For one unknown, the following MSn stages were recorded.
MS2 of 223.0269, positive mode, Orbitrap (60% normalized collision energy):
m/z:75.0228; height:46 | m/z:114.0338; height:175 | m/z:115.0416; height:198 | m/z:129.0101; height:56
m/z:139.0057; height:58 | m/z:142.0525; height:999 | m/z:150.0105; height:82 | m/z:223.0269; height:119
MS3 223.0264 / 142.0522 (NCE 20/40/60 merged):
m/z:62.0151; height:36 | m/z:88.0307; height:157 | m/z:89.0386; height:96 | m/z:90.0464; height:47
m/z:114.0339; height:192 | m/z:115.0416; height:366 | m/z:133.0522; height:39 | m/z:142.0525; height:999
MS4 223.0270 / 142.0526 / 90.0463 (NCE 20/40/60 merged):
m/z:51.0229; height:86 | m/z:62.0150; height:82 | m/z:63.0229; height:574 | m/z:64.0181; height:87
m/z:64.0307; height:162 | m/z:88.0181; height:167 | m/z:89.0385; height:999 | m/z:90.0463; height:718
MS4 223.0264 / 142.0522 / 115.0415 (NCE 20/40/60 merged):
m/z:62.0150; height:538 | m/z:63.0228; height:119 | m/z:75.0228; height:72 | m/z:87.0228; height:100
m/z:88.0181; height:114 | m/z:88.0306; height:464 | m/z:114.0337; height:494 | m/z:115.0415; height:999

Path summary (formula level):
C10H8ClN2O2+, minus CH2ClO2 gives C9H6N2+, minus C2N2 gives C7H6+
C10H8ClN2O2+, minus CH2ClO2 gives C9H6N2+, minus CHN gives C8H5N+
1. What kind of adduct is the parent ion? [M+H]+
2. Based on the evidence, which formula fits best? C10H7ClN2O2
3. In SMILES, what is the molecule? O=C(O)c1ccn(-c2ccccc2Cl)n1
